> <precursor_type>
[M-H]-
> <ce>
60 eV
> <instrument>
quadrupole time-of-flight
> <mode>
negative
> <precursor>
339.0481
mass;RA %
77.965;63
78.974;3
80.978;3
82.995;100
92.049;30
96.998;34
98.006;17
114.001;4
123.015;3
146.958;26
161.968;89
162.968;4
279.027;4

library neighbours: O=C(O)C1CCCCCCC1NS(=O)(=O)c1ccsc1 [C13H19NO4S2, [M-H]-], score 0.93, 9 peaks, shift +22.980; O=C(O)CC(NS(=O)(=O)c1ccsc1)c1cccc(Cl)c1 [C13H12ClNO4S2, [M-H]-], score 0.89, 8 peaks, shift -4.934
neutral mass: 340.0551
formula: C14H16N2O4S2
fragments: 279.027 C12H11N2O2S2-; 161.968 C4H4NO2S2-; 146.958 C4H3O2S2-; 92.049 C6H6N-; 82.995 C4H3S-; 78.974 HNO2S-; 77.965 NO2S-
smiles: Cc1ccc(C(C)(C)NS(=O)(=O)c2csc(C(=O)O)c2)cn1
